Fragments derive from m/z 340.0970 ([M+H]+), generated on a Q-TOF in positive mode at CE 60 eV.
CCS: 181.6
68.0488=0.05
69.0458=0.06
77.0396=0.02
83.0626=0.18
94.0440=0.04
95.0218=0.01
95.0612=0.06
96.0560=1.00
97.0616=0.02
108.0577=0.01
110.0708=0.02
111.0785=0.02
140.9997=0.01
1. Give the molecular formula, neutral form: C14H17N3O5S
2. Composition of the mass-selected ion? C14H18N3O5S+
3. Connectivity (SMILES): CCOc1ccc(S(=O)(=O)NC(C(=O)O)c2ccnn2C)cc1
4. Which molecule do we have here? 2-(4-ethoxybenzenesulfonamido)-2-(1-methyl-1H-pyrazol-5-yl)acetic acid
